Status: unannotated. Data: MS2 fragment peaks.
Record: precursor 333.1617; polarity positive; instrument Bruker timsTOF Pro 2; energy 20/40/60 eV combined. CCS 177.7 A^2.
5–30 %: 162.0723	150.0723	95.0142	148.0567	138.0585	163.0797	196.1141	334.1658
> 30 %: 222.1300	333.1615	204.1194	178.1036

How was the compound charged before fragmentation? [M+H]+. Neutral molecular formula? C18H21FN2O3. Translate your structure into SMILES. CC(NC(=O)c1ccco1)c1cc(F)ccc1N1CCC(O)CC1.
